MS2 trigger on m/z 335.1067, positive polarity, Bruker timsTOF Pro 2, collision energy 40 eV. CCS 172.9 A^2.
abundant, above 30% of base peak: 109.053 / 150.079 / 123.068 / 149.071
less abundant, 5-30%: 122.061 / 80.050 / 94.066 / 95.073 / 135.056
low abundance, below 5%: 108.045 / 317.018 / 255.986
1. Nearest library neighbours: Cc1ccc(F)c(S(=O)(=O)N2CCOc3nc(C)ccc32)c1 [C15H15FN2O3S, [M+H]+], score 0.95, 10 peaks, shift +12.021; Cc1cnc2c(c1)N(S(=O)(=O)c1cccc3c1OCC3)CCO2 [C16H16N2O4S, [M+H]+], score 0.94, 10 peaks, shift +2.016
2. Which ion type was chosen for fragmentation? [M+H]+
3. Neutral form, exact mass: 334.0987
4. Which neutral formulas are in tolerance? C13H19FN2O5S (-1.3 ppm), C16H18N2O4S (+2.1 ppm), C11H19ClN6O2S (+4.6 ppm), C11H24FO6PS (-6.3 ppm); 88 CHNOPSFCl formulas within 10 ppm
5. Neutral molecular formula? C16H18N2O4S
6. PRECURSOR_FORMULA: C16H19N2O4S+
7. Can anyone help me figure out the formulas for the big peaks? 150.079 C8H10N2O+; 149.071 C8H9N2O+; 123.068 C7H9NO+; 122.061 C7H8NO+; 109.053 C6H7NO+
8. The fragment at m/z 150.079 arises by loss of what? C8H9O3S
9. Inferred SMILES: c1cc(C)nc2c1N(S(=O)(=O)c1cc(C)ccc1OC)CCO2
10. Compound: 1-(2-methoxy-5-methylbenzenesulfonyl)-6-methyl-1H,2H,3H-pyrido[2,3-b][1,4]oxazine
